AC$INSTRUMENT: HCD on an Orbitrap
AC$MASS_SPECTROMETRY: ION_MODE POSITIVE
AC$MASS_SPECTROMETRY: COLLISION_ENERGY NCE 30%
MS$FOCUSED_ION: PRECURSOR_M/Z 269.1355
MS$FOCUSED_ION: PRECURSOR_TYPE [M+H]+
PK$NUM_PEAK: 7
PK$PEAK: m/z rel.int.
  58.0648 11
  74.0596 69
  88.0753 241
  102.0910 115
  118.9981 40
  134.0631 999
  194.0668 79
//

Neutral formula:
C10H24N2O2S2
Give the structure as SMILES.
CN(CCO)CCSSCCN(C)CCO
